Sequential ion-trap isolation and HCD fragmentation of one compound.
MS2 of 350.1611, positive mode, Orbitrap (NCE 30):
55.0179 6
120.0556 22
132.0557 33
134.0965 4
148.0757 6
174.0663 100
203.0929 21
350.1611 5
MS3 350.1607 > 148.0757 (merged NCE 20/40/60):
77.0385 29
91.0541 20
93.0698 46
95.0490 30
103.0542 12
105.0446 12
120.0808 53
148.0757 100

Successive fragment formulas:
C19H20N5O2+ -(C10H10N4O)-> C9H10NO+
Fragmented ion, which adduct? [M+H]+. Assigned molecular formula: C19H19N5O2. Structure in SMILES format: Cc1ccc(NC(=O)N2CC(c3nc(-c4cccnc4)no3)C2)cc1C.
